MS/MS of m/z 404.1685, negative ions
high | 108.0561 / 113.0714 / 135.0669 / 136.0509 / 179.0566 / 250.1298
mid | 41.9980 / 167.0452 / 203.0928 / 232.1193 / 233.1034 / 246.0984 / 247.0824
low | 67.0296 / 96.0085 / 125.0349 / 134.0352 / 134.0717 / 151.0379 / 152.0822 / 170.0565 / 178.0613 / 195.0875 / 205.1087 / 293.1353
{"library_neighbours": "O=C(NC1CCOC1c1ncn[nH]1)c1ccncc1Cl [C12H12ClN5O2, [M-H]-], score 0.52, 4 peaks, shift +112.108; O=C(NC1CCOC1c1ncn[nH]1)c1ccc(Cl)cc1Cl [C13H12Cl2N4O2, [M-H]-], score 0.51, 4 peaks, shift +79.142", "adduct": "[M-H]-", "formula": "C17H23N7O5", "fragments": "250.1298 C11H16N5O2-, 179.0566 C7H7N4O2-, 113.0714 C5H9N2O-", "diagnostic_ions": "41.9980 = cyanate", "class": "Carboxylic acids and derivatives / Amino acids, peptides, and analogues", "smiles": "CN1C(=O)CC(C(=O)NC(Cc2cnc[nH]2)C(=O)N2CCCC2C(N)=O)NC1=O", "name": "Taltirelin", "instrument": "Orbitrap ID-X", "collision_energy": "30% (normalized)"}
